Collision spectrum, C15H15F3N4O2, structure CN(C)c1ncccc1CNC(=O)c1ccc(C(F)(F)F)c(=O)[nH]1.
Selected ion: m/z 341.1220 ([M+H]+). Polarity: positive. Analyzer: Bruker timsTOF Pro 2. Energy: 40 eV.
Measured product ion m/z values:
mz:92.050 int:356
mz:94.066 int:30
mz:108.082 int:27
mz:118.066 int:24
mz:123.093 int:237
mz:135.093 int:1000
mz:142.011 int:58
mz:162.017 int:118
mz:170.005 int:60
mz:190.012 int:61
mz:199.032 int:80
